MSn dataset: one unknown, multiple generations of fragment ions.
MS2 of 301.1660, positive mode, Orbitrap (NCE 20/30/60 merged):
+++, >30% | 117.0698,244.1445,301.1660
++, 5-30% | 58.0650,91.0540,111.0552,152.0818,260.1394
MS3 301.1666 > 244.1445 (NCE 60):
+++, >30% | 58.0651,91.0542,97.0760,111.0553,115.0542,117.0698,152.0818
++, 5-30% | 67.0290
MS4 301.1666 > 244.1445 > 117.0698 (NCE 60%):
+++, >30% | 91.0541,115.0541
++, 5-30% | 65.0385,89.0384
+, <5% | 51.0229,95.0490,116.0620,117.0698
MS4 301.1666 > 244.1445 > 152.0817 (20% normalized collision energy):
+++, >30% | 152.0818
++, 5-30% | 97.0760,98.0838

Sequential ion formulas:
C16H21N4O2+ -(C2H3NO)-> C14H18N3O+ -(C5H9N3O)-> C9H9+
C16H21N4O2+ -(C2H3NO)-> C14H18N3O+ -(C7H8)-> C7H10N3O+
- By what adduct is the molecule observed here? [M+H]+
- What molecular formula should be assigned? C16H20N4O2
- What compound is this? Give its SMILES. Cc1nonc1C(=O)N1CCN(C)C(Cc2ccccc2)C1
